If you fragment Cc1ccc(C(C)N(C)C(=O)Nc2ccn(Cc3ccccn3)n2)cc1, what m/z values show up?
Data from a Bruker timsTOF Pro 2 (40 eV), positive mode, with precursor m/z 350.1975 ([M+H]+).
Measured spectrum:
-----
232.1183  0.02 (C11H14N5O+)
201.0783  0.70 (C10H9N4O+)
158.0721  0.03 (C9H8N3+)
119.0861  1.00 (C9H11+)
117.0701  0.10 (C9H9+)
92.0502  0.17 (C6H6N+)
91.0547  0.12 (C7H7+)
-----
